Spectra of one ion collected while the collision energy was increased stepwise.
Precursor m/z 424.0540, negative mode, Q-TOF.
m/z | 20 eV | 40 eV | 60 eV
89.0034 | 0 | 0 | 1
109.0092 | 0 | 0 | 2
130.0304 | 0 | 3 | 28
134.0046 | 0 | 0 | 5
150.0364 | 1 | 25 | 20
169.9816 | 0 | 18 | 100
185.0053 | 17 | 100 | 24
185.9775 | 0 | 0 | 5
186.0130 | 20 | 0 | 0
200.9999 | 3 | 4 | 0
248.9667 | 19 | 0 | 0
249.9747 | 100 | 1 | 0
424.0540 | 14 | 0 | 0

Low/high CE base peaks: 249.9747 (C8H6ClFNO3S-) / 169.9816 (C7H2ClFNO-).
ADDUCT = [M-H]-
FRAGMENTS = 249.9747 C8H6ClFNO3S-, 169.9816 C7H2ClFNO-, 150.0364 C8H5FNO-, 130.0304 C8H4NO-
FORMULA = C18H17ClFN3O4S
SMILES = CC(=O)Nc1cc(F)c(S(=O)(=O)N2c3ccccc3NC(=O)C2(C)C)cc1Cl
NAME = N-{2-chloro-4-[(2,2-dimethyl-3-oxo-1,2,3,4-tetrahydroquinoxalin-1-yl)sulfonyl]-5-fluorophenyl}acetamide
